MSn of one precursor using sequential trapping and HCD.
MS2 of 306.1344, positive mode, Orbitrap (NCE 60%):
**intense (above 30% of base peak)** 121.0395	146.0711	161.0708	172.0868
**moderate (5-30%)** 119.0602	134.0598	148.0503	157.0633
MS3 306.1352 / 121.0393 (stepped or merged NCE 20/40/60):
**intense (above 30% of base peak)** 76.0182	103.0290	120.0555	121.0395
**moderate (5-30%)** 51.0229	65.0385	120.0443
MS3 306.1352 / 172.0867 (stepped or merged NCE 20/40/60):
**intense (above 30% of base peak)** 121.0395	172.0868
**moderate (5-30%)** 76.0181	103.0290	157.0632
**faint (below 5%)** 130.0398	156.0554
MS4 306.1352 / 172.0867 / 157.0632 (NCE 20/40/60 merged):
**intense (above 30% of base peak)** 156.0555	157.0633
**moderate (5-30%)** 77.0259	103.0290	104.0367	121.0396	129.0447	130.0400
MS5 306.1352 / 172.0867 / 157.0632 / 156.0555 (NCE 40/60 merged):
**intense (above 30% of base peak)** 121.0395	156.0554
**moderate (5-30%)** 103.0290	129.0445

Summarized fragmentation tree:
C17H16N5O+, minus C7H6N2O gives C10H10N3+, minus CH3 gives C9H7N3+, minus H gives C9H6N3+
Precursor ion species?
[M+H]+
Formula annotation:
C17H15N5O
Enter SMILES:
N#Cc1ccc(N2CCN(c3nc4ccccc4o3)CC2)nc1
